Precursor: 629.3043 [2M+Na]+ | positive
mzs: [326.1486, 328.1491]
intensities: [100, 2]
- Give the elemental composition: C16H21N3O3
- Determine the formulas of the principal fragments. 326.1486 C16H21N3NaO3+
- MS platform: Bruker timsTOF Pro 2
- Collision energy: 20/40/60 eV combined
- CCS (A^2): 259.9
